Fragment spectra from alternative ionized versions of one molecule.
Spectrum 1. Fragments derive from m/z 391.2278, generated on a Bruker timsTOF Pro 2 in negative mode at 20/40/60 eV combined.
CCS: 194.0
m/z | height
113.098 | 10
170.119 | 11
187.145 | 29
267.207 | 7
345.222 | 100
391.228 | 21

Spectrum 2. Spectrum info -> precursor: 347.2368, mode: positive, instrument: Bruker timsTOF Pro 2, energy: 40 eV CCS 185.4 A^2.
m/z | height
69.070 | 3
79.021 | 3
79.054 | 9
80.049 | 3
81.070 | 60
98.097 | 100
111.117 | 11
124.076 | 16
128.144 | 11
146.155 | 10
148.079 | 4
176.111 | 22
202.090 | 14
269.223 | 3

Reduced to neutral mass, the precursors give 346.2296 from 391.2278 as [M+HCOO]-; 346.2295 from 347.2368 as [M+H]+.
{"formula": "C17H34N2O3S", "fragments": "from the [M+H]+ precursor, 202.090 C9H16NO2S+; 176.111 C8H18NOS+; 124.076 C7H10NO+; 98.097 C6H12N+; 81.070 C6H9+", "smiles": "CCS(=O)C1CCCCC1NC(=O)NCC(C)(C)C(O)C(C)C"}
